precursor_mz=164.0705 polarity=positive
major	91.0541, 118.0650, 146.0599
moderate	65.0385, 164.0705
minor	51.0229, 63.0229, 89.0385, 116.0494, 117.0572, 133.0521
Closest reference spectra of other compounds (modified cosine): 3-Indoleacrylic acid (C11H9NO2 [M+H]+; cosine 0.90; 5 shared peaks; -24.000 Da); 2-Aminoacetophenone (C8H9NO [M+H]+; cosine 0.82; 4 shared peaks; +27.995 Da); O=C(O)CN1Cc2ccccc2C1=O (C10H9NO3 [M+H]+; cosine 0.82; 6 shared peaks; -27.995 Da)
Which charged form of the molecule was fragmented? [M+H]+
Monoisotopic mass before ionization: 163.0633
What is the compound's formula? C9H9NO2
Which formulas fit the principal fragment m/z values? 146.0599 C9H8NO+; 118.0650 C8H8N+; 117.0572 C8H7N+; 91.0541 C7H7+
Detected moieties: carboxylic acid; aniline nitrogen; benzene ring
Proposed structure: O=C(O)c1cccc2c1NCC2
Instrument: Orbitrap ID-X, MSn scans merged into one pseudo-MS2
Which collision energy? stepped or merged NCE 15/20/40/60
